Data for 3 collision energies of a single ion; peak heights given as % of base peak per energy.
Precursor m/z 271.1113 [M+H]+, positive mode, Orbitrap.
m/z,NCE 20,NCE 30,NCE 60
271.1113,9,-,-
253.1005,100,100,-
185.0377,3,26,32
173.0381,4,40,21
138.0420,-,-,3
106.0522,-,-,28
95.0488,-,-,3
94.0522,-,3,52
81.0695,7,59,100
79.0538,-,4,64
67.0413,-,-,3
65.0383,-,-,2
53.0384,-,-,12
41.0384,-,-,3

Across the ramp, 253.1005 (C12H17N2O2S+) is the base peak at the low end and 81.0695 (C6H9+) at the high end.
FRAGMENTS	253.1005 C12H17N2O2S+, 185.0377 C7H9N2O2S+, 173.0381 C6H9N2O2S+, 106.0522 C6H6N2+, 94.0522 C5H6N2+, 81.0695 C6H9+, 79.0538 C6H7+, 53.0384 C4H5+
FORMULA	C12H18N2O3S
SMILES	CS(=O)(=O)c1ccc(NCC2(O)CCCC2)nc1
